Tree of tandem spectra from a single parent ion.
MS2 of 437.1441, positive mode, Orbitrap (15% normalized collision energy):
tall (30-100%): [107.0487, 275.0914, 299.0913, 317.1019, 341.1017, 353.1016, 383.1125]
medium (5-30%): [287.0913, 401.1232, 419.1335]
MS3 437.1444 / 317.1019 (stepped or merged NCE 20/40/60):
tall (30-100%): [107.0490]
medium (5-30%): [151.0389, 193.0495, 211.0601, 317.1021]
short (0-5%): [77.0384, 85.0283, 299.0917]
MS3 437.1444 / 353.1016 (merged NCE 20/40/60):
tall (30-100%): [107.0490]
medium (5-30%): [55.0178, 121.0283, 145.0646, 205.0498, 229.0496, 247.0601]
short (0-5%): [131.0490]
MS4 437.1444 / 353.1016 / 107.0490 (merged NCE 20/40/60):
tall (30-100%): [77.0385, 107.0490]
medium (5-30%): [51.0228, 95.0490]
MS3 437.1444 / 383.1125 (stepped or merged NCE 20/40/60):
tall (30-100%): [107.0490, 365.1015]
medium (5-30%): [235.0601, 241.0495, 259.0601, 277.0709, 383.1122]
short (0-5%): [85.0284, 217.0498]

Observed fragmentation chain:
C21H25O10+, minus C4H8O4 gives C17H17O6+
C21H25O10+, minus CH8O4 gives C20H17O6+, minus C13H10O5 gives C7H7O+
C21H25O10+, minus H6O3 gives C21H19O7+
ADDUCT: [M+H]+
FORMULA: C21H24O10
CLASS: Linear 1,3-diarylpropanoids
NP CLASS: Shikimates and Phenylpropanoids; Flavonoids; Chalcones
SMILES: O=C(CCc1ccc(O)cc1)c1c(O)cc(O)c(C2OC(CO)C(O)C(O)C2O)c1O
NAME: Nothofagin
REPORTED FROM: Aspalathus linearis
